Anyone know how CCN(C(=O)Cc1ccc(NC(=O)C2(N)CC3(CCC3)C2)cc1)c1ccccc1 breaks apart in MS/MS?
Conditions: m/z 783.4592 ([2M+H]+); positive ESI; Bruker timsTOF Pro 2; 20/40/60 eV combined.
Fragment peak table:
{"peakList": [[93.0701, 0.05, "C7H9+"], [106.0660, 0.06, "C7H8N+"], [110.0970, 0.22, "C7H12N+"], [122.0969, 0.06, "C8H12N+"], [138.0913, 0.04, "C8H12NO+"], [226.1210, 0.02], [255.1497, 1.00, "C16H19N2O+"], [374.2233, 0.07, "C24H28N3O+"], [375.2086, 0.27, "C24H27N2O2+"], [392.2329, 0.60, "C24H30N3O2+"]]}
Collision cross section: 287.0
